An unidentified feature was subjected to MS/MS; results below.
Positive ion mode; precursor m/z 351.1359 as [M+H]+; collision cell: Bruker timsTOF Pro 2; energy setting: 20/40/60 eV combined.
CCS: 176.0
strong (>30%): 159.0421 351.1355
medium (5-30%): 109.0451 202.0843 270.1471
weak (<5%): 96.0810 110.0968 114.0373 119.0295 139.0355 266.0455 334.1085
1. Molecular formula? C15H21F3N2O2S
2. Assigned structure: CC(N)C1CCCN(S(=O)(=O)Cc2cccc(C(F)(F)F)c2)C1
3. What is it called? 1-(1-{[3-(trifluoromethyl)phenyl]methanesulfonyl}piperidin-3-yl)ethan-1-amine
